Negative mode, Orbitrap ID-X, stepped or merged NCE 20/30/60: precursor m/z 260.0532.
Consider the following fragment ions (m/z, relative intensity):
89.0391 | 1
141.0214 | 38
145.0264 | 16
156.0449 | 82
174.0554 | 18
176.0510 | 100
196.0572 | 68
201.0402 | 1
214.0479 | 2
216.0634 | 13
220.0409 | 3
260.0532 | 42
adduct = [M-H]-
neutral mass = 261.0613
precursor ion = C11H9F3NO3-
formula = C11H10F3NO3
rdbe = 6
groups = carboxylic acid; amide; benzene ring; trifluoromethyl
smiles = CN(CC(=O)O)C(=O)c1cccc(C(F)(F)F)c1
name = 2-{N-methyl-1-[3-(trifluoromethyl)phenyl]formamido}acetic acid
